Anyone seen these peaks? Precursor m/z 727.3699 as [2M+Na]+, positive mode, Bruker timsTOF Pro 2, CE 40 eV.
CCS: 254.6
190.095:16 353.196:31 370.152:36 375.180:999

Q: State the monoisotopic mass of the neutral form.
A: 352.1899
Q: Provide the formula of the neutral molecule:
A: C20H24N4O2
Q: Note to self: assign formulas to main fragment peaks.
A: 375.180 C20H24N4NaO2+
Q: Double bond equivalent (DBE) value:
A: 11
Q: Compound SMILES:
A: O=C(NC1C2CCc3ccccc3C21)N1CCOC(Cn2cccn2)C1
